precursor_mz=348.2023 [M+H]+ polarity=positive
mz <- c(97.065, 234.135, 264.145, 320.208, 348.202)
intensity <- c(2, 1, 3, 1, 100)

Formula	C17H25N5O3
Groups	lactam; piperazine; morpholine; pyrimidine
Smiles	CN1CCN(c2cc(N3CCOC4(CCCOC4)C3)ncn2)CC1=O
Instrument	Orbitrap ID-X
Collision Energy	20% (normalized)
